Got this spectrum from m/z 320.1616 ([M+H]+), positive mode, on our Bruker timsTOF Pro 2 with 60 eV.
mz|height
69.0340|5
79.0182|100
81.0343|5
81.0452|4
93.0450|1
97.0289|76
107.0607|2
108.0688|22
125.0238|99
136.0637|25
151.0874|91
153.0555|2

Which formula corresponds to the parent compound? C16H21N3O4
Which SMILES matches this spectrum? CCOC(=O)c1ccc(CNC(=O)c2cc(C(C)C)n(C)n2)o1
Which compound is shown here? ethyl 5-({[1-methyl-5-(propan-2-yl)-1H-pyrazol-3-yl]formamido}methyl)furan-2-carboxylate
